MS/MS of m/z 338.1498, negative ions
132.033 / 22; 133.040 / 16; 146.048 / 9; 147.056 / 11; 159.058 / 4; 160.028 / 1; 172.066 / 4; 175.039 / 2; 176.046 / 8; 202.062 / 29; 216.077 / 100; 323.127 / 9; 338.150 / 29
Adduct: [M-H]-
Candidate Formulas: C14H30ClN3S2 (+0.3 ppm), C12H18FN9O2 (+1.0 ppm), C11H22F5N3O3 (-3.1 ppm), C19H21N3O3 (-3.6 ppm), C16H31Cl2NS (+4.9 ppm); 42 CHNOPSFCl formulas within 10 ppm
Formula: C19H21N3O3
Fragments: 323.127 C18H17N3O3-, 216.077 C11H10N3O2-, 202.062 C10H8N3O2-, 133.040 C7H5N2O-, 132.033 C7H4N2O-
Groups: amide; methoxy; benzene ring; imidazole
Smiles: c1cc(CCC(C)NC(=O)c2ccc3[nH]c(=O)[nH]c3c2)ccc1OC
Instrument: Bruker timsTOF Pro 2
Collision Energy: 40 eV
Ccs: 193.4
